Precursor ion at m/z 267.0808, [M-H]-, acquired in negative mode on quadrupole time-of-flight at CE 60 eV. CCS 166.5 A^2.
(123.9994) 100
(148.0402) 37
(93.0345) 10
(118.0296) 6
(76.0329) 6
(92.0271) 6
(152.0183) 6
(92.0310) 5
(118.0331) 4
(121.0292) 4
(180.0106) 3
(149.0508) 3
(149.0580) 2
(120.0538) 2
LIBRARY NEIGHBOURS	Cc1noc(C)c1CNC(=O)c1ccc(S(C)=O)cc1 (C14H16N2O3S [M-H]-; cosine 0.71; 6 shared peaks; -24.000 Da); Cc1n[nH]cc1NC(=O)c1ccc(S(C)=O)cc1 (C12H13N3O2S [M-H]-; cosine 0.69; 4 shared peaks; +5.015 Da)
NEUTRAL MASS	268.0882
FORMULA	C12H16N2O3S
PRECURSOR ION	C12H15N2O3S-
SMILES	CC(=O)NCCNC(=O)c1ccc(S(C)=O)cc1
